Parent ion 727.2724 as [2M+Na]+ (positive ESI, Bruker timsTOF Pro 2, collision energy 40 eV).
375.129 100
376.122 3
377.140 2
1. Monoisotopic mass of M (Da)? 352.1399
2. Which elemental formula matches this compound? C18H19F3N2O2
3. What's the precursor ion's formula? C36H38F6N4NaO4+
